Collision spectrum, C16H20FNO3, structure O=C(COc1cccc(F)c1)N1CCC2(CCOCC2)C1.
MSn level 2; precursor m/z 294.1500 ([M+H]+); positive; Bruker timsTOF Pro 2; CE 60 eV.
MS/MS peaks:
m/z: 67.054 Int.: 18.0 C5H7+
m/z: 68.049 Int.: 35.9 C4H6N+
m/z: 77.038 Int.: 29.8 C6H5+
m/z: 79.054 Int.: 32.1 C6H7+
m/z: 82.065 Int.: 90.2 C5H8N+
m/z: 83.073 Int.: 41.1 C5H9N+
m/z: 84.081 Int.: 83.2 C5H10N+
m/z: 94.065 Int.: 28.3 C6H8N+
m/z: 95.029 Int.: 60.7 C6H4F+
m/z: 95.072 Int.: 20.5 C6H9N+
m/z: 96.081 Int.: 78.0 C6H10N+
m/z: 97.045 Int.: 26.3 C6H6F+
m/z: 98.096 Int.: 26.7 C6H12N+
m/z: 125.084 Int.: 51.2 C7H11NO+
m/z: 126.092 Int.: 100.0 C7H12NO+
m/z: 154.123 Int.: 17.8 C9H16NO+
Collision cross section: 172.1
